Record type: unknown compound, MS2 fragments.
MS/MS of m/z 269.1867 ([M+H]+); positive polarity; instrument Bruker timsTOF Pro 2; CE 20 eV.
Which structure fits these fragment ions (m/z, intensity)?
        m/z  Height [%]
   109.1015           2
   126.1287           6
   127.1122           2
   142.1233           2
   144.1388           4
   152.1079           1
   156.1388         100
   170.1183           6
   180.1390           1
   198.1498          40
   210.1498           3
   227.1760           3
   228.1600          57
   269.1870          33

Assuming [M+H]+, what neutral mass results? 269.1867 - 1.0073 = 268.1794 Da.
Accurate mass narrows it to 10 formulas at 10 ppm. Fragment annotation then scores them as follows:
C7H24N8OS +0.2 ppm, 19%
C14H24N2O3 +2.7 ppm, 98%
C12H26F2N2S +3.5 ppm, 25%
C8H25N6O2P +6.6 ppm, 6%
Note: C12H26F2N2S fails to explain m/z 156.1388, but C14H24N2O3 accounts for it as C9H18NO+.
The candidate C14H24N2O3 wins on explained fragment intensity; error +2.7 ppm, RDBE 4.
Explaining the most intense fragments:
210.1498 C12H20NO2+, loss of C2H5NO
198.1498 C11H20NO2+, loss of C3H5NO
170.1183 C9H16NO2+, loss of C5H9NO
156.1388 C9H18NO+, loss of C5H7NO2
144.1388 C8H18NO+, loss of C6H7NO2
126.1287 C8H16N+, loss of C6H9NO3
Interpreted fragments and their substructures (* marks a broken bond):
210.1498 *CC(C*)C(=O)N1CCC(CO)(CCC)C1
170.1183 *C(=O)N1CCC(CO)(CCC)C1
156.1388 *CC1(CCC)CCN(C(*)=O)C1
144.1388 *N1CCC(CO)(CCC)C1
The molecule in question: 1-{3-[3-(hydroxymethyl)-3-propylpyrrolidine-1-carbonyl]azetidin-1-yl}ethan-1-one (C14H24N2O3), SMILES O=C(C1CN(C(C)=O)C1)N1CCC(CO)(CCC)C1.
